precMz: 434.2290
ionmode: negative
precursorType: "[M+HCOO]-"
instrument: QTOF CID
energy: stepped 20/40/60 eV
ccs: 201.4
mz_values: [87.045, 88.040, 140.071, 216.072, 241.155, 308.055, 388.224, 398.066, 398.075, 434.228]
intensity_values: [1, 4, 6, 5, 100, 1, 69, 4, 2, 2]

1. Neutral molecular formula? C21H31N3O4
2. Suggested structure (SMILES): COCC(=O)N1CCN(C(=O)NCc2ccccc2C)CCC12CCOCC2
